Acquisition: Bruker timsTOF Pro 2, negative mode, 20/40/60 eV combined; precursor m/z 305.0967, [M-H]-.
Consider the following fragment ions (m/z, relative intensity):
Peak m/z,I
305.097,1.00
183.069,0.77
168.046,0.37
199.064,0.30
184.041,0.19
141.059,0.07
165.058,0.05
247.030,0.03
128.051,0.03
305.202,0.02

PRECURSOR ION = C15H17N2O3S-
FORMULA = C15H18N2O3S
GROUPS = amide; sulfonamide; benzene ring
SMILES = CCN(C)S(=O)(=O)c1ccc(NC(C)=O)c2ccccc12
